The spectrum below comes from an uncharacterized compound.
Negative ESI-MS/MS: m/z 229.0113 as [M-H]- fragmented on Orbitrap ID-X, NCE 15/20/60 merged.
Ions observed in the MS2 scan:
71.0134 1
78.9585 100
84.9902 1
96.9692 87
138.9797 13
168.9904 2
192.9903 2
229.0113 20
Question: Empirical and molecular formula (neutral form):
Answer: C5H11O8P
Question: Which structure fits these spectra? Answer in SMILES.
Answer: C(OP(=O)(O)O)C(O)C(O)C(O)C=O
Question: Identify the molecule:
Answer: ribose-5-phosphate
